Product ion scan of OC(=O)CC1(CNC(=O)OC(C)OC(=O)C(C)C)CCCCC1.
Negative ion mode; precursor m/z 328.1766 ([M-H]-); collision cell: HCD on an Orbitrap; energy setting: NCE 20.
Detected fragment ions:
41.998 55
87.045 57
196.097 100
